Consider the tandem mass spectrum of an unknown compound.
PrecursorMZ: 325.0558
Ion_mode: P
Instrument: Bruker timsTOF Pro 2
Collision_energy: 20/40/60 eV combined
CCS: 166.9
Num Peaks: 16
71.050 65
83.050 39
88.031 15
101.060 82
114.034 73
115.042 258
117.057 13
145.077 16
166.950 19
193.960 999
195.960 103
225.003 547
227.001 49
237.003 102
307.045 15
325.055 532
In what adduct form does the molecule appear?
[M+H]+
Which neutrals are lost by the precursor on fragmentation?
C4H8O2 (C4H8O2) to 237.003
Elemental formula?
C14H17BrN2O2
Report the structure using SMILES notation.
CN(Cc1cc(C#N)ccc1Br)C1(CO)CCOC1
